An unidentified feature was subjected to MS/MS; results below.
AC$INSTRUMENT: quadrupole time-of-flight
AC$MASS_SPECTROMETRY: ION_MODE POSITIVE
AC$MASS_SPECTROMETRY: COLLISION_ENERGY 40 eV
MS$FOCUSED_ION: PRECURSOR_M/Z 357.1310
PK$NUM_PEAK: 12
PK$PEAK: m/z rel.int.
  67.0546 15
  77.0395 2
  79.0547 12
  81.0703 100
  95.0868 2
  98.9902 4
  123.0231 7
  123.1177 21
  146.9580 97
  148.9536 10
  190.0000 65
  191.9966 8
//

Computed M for [M+H]+: 357.1310 - 1.0073 = 356.1237
Even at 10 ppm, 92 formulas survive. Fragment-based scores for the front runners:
C13H25FN2O4S2 -0.7 ppm, 99%
C14H24ClF2N2O2P +1.5 ppm, 93%
C16H24N2O3S2 +2.5 ppm, 100%
C12H23F2N4O2PS -2.9 ppm, 95%
We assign C16H24N2O3S2, which fits the MS/MS peaks best (+2.5 ppm; RDBE = 6).
What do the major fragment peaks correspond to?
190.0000 C6H8NO2S2+, loss of C10H17NO
146.9580 C4H3O2S2+, loss of C12H22N2O
123.1177 C9H15+, loss of C7H10N2O3S2
81.0703 C6H9+, loss of C10H16N2O3S2
79.0547 C6H7+, loss of C10H18N2O3S2
67.0546 C5H7+, loss of C11H18N2O3S2
Substructure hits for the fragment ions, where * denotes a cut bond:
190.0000 *CN(C)S(=O)(=O)c1cccs1
146.9580 *S(=O)(=O)c1cccs1
123.1177 *C(C)C1CC2CCC1C2
81.0703 *CC1CCC(*)C1
Assigned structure S(=O)(=O)(c1cccs1)N(C)CC(=O)NC(C)C1CC2CCC1C2; molecular formula C16H24N2O3S2.
